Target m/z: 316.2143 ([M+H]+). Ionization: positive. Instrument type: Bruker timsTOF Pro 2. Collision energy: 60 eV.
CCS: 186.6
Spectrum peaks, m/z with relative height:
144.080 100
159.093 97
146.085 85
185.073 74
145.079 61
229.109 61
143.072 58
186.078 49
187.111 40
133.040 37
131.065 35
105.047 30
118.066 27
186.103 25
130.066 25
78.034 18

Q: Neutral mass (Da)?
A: 315.2059
Q: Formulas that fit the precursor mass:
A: C16H30ClN3O (-2.3 ppm), C17H25N5O (+3.5 ppm), C17H33NS2 (+5.0 ppm), C12H25F4N5 (+7.7 ppm); 10 CHNOPSFCl formulas within 10 ppm
Q: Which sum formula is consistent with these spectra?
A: C17H25N5O
Q: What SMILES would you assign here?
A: Cc1cc(C)n(-c2ccc(CNC(=O)NC(C)C(C)C)cn2)n1
Q: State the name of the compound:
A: 1-{[6-(3,5-dimethyl-1H-pyrazol-1-yl)pyridin-3-yl]methyl}-3-(3-methylbutan-2-yl)urea
